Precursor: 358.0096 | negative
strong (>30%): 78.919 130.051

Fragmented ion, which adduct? [M-H]-
Provide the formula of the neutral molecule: C14H15BrFNO4
Give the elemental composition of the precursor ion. C14H14BrFNO4-
Annotate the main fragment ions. 130.051 C5H8NO3-, 78.919 Br-
SMILES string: O=C(O)C1CN(C(=O)CCc2ccc(Br)cc2F)CCO1
MS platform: Bruker timsTOF Pro 2
CE: 60 eV
Collision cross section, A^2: 170.7
